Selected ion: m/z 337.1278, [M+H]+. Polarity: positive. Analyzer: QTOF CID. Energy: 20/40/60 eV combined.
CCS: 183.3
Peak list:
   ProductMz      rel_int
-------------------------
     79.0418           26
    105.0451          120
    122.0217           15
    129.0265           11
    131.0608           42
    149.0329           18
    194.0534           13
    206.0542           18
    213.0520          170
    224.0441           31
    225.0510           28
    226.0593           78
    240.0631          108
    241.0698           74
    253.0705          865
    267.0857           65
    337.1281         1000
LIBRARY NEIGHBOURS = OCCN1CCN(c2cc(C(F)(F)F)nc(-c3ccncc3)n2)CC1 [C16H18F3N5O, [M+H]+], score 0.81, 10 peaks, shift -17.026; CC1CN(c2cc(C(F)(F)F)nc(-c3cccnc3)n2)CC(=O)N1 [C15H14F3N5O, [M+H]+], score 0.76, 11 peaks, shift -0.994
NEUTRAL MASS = 336.1198
CANDIDATE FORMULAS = C13H16F4N4O2 (-1.2 ppm), C8H17ClF4N8 (+1.3 ppm), C16H15F3N4O (+2.2 ppm), C15H26Cl2N2S (+3.4 ppm); 67 CHNOPSFCl formulas within 10 ppm
FORMULA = C16H15F3N4O
PRECURSOR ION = C16H16F3N4O+
FRAGMENTS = 267.0857 C12H10F3N4+, 253.0705 C11H8F3N4+, 241.0698 C10H8F3N4+, 226.0593 C10H7F3N3+, 224.0441 C10H5F3N3+
RDBE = 10
SMILES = OC12CCN(c3cc(C(F)(F)F)nc(-c4ccncc4)n3)CC1C2
